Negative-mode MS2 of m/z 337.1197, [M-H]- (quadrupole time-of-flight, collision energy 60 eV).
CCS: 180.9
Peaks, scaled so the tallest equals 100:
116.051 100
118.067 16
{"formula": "C19H18N2O4", "fragments": "118.067 C8H8N-, 116.051 C8H6N-", "smiles": "CC(=O)NCc1ccc(C(=O)N2CCc3cc(C(=O)O)ccc32)cc1"}
